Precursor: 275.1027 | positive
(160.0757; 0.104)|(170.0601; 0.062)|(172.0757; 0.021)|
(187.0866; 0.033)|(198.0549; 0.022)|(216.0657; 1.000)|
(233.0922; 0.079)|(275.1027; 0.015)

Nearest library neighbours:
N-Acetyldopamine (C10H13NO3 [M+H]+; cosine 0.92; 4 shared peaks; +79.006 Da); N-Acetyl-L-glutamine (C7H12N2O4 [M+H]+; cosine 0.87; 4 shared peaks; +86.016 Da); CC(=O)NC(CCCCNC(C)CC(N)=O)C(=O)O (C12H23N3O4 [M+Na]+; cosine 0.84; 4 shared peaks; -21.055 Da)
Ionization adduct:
[M+H]+
Which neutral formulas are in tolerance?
C14H14N2O4 (+0.2 ppm), C11H18ClF3O2 (+2.5 ppm), C8H20Cl2N4O2 (-3.3 ppm), C7H11F5N6 (-4.1 ppm), C10H21F2O2PS (-5.0 ppm); 16 CHNOPSFCl formulas within 5 ppm
Molecular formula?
C14H14N2O4
Identify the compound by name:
2-acetylamino-3-(2-quinolon-4-yl)propionic acid
Deduced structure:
CC(=O)NC(Cc1cc(=O)[nH]c2ccccc12)C(=O)O
Instrument:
Orbitrap ID-X
CE:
30% (normalized)
